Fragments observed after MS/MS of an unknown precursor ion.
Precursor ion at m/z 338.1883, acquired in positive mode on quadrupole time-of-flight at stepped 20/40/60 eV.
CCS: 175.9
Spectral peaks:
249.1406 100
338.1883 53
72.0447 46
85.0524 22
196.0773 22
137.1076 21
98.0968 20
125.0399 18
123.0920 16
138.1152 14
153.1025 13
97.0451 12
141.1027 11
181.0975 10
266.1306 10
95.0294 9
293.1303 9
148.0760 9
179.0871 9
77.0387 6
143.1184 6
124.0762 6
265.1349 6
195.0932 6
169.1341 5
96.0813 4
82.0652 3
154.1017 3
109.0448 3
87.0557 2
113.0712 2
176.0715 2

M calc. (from [M+H]+): 338.1883 - 1.0073 = 337.1810 Da
Candidates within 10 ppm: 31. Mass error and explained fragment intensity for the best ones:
C17H24FN3O3 +2.5 ppm, 99%
C12H25ClFN7O +5.1 ppm, 85%
C11H25FN7O2P +5.6 ppm, 89%
C10H21F2N9O2 +7.1 ppm, 88%
C12H27N5O4S +7.9 ppm, 80%
Selected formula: C17H24FN3O3 (error +2.5 ppm, RDBE 7).
Main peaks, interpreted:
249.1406 C14H18FN2O+, loss of C3H7NO2
196.0773 C10H11FNO2+, loss of C7H14N2O
138.1152 C8H14N2+, loss of C9H11FNO3
137.1076 C8H13N2+, loss of C9H12FNO3
125.0399 C7H6FO+, loss of C10H19N3O2
123.0920 C7H11N2+, loss of C10H14FNO3
98.0968 C6H12N+, loss of C11H13FN2O3
85.0524 C4H7NO+, loss of C13H18FN2O2
72.0447 C3H6NO+, loss of C14H19FN2O2
Annotated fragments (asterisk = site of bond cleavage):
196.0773 *CCN(*)C(=O)COc1ccccc1F
125.0399 *COc1ccccc1F
72.0447 *C(=O)N(C)C
It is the C17H24FN3O3 compound drawn as CN(C)C(=O)N1CCN(C(=O)COc2ccccc2F)C(C)(C)C1.
